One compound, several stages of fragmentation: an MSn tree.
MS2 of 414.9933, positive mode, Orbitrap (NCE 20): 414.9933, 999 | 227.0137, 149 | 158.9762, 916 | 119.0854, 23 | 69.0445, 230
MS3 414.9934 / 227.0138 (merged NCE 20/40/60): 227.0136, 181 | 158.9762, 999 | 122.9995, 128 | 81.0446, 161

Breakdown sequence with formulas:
C18H15Cl4N2O+, minus C8H6Cl2O gives C10H9Cl2N2+
{"adduct": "[M+H]+", "formula": "C18H14Cl4N2O", "smiles": "Clc1ccc(C(Cn2ccnc2)OCc2c(Cl)cccc2Cl)c(Cl)c1", "name": "Isoconazole"}
